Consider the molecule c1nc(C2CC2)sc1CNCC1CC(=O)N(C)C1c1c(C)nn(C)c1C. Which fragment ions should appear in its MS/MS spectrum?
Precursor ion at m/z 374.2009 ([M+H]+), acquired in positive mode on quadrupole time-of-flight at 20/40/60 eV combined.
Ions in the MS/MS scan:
138.0381 100 C7H8NS+
208.1456 51 C11H18N3O+
167.0647 29 C8H11N2S+
149.1083 21 C9H13N2+
105.0582 9 C7H7N+
374.2021 9 C19H28N5OS+
111.0271 7
94.0657 6 C6H8N+
135.0925 5 C8H11N2+
123.0145 5 C6H5NS+
104.0502 4 C7H6N+
177.1036 3 C10H13N2O+
111.0924 3 C6H11N2+
264.1169 2 C13H18N3OS+
Ion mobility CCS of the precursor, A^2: 188.9
